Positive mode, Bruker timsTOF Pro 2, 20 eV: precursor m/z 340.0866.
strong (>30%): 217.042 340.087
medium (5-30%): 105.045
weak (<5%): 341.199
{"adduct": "[M+H]+", "neutral_mass": "339.0790", "formula": "C16H13N5O2S", "precursor_ion": "C16H14N5O2S+", "groups": "methoxy, benzene ring, pyridine", "smiles": "COc1ccc(OCc2nn3c(-c4ccncc4)nnc3s2)cc1"}
